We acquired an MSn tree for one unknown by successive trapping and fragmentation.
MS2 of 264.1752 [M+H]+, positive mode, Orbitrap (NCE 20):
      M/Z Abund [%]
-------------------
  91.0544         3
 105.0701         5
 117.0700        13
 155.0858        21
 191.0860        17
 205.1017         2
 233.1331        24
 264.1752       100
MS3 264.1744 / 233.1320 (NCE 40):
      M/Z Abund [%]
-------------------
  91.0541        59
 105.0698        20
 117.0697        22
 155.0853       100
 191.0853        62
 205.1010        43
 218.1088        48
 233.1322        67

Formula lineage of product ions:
C19H22N+, minus CH5N gives C18H17+
Q: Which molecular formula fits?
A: C19H21N
Q: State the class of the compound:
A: Benzenoids > Dibenzocycloheptenes
Q: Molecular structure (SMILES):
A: CNCCCC1c2ccccc2C=Cc2ccccc21
Q: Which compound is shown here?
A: protriptyline
